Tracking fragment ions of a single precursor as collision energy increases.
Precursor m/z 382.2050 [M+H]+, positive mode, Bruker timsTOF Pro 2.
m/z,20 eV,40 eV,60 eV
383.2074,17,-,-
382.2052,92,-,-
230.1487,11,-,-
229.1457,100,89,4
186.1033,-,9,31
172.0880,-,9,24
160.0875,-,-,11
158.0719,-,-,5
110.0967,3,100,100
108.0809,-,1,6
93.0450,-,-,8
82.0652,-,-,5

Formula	C21H24FN5O
Smiles	Cc1ccc(NC(=O)C(C)N2CCC(c3nnc4ccccn34)CC2)c(F)c1
